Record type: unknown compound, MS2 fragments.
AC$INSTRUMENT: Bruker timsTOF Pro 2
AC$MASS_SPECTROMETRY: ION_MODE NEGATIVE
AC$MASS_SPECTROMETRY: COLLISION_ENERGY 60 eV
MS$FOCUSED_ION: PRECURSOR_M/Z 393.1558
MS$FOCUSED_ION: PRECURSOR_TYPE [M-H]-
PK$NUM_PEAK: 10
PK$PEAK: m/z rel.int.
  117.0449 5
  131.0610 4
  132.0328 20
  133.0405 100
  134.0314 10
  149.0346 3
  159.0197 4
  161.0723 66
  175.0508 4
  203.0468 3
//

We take [M-H]-, so the intact neutral weighs 393.1558 + 1.0073 = 394.1631 Da.
Entry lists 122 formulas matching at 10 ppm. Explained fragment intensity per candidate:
C15H23N8O3P 0.0 ppm, 100%
C14H19FN10O3 +1.3 ppm, 100%
C12H21F3N10S +1.9 ppm, 99%
C20H25F2N2O2P +2.3 ppm, 99%
C21H22N4O4 -2.6 ppm, 100%
Rather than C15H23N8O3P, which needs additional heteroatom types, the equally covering C21H22N4O4 is selected (-2.6 ppm, RDBE 13).
Sub-formulas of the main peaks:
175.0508 C9H7N2O2-, loss of C12H14N2O2
161.0723 C9H9N2O-, loss of C12H12N2O3
133.0405 C7H5N2O-, loss of C14H16N2O3
132.0328 C7H4N2O-, loss of C14H17N2O3
117.0449 C7H5N2-, loss of C14H16N2O4
Observed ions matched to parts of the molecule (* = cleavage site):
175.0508 *Nc1ccc2c(c1)NC(=O)C(C)O2
161.0723 *n1c(=O)n(CC)c2ccccc21
133.0405 *n1c(=O)n(*)c2ccccc21
132.0328 *n1c(=O)n(*)c2ccccc21
The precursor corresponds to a C21H22N4O4 species with structure c1cc2c(cc1NC(=O)CCn1c(=O)n(CC)c3ccccc31)NC(=O)C(C)O2.
